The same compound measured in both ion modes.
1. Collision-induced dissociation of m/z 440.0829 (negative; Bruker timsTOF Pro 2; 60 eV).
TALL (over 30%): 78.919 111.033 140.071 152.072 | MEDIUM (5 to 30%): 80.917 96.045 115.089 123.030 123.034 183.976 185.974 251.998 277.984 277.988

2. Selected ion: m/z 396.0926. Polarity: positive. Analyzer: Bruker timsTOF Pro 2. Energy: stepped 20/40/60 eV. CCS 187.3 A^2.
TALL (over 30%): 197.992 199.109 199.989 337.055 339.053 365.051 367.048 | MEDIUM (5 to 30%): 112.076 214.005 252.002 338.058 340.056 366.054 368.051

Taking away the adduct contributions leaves 395.0847 from 440.0829 as [M+HCOO]-, 395.0853 from 396.0926 as [M+H]+.
Question: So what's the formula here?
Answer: C17H22BrN3O3
Question: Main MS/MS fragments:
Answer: from the [M+HCOO]- precursor, 152.072 C8H10NO2-; 140.071 C7H10NO2-; 123.034 C6H5NO2-; 111.033 C5H5NO2-; 78.919 Br-
Question: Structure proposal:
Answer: N1(c2ccc(Br)c(C)c2)CC(C(=O)N(CC)CC(=O)NC)CC1=O
Question: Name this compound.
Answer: 2-{1-[1-(4-bromo-3-methylphenyl)-5-oxopyrrolidin-3-yl]-N-ethylformamido}-N-methylacetamide
